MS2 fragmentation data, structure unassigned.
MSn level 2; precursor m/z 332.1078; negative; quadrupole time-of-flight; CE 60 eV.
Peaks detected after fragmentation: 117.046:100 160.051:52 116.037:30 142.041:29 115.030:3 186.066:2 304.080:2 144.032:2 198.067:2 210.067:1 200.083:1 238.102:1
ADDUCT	[M-H]-
FORMULA	C16H19N3O3S
SMILES	O=C(NC1CCS(=O)(=O)C2(CCC2)C1)c1ccc2[nH]cnc2c1
